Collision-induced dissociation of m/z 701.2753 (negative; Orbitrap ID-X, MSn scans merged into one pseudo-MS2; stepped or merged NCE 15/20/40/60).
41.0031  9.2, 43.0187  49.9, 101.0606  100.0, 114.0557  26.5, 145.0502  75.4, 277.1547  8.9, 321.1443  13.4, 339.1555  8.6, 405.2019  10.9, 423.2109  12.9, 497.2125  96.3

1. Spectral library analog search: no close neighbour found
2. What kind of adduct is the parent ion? [M+HCOO]-
3. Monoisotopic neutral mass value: 656.2793
4. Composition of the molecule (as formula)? C30H44N2O14
5. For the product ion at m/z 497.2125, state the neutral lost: C8H12O6
6. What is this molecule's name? amyloid P-IN-1
7. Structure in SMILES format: O=C(OCOC(=O)C1CCCN1C(=O)CCCCC(=O)N1CCCC1C(=O)OCOC(=O)OC1CCOCC1)OC1CCOCC1
